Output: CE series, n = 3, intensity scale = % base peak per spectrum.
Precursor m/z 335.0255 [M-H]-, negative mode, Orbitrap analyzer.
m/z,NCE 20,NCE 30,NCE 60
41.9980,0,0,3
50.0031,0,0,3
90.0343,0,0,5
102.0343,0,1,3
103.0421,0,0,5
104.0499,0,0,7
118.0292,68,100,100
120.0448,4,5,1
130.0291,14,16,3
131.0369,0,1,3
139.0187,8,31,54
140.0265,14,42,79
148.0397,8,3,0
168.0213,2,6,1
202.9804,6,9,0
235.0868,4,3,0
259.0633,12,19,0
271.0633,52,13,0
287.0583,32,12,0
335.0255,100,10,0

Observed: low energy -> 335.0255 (C15H12ClN2O3S-) base peak; high energy -> 118.0292 (C7H4NO-) base peak.
fragments: 140.0265 C7H7ClN-, 130.0291 C8H4NO-, 118.0292 C7H4NO-
formula: C15H13ClN2O3S
smiles: Cc1ccc(NS(=O)(=O)Cc2noc3ccccc23)c(Cl)c1
